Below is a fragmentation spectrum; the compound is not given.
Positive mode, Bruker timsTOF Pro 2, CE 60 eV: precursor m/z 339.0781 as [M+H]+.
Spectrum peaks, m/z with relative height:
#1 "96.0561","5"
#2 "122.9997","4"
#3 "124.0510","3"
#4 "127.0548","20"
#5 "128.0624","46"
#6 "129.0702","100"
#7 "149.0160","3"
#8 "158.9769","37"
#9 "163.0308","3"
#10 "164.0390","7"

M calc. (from [M+H]+): 339.0781 - 1.0073 = 338.0708 Da
Formula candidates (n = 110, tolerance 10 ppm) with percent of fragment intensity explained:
C9H13F2N6O4P +1.3 ppm, 100%
C12H15N6O2PS -1.9 ppm, 100%
C15H16Cl2N4O +2.1 ppm, 100%
Result: C15H16Cl2N4O (+2.1 ppm, RDBE 9). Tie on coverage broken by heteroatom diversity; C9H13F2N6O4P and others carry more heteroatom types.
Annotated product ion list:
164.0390 C10H9Cl+, loss of C5H8ClN4O
158.9769 C7H5Cl2+, loss of C8H12N4O
129.0702 C10H9+, loss of C5H8Cl2N4O
128.0624 C10H8+, loss of C5H9Cl2N4O
127.0548 C10H7+, loss of C5H10Cl2N4O
Spectrum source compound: Cc1n[nH]c(CC(=O)NC(c2c(Cl)cccc2Cl)C2CC2)n1, C15H16Cl2N4O.
Stereochemistry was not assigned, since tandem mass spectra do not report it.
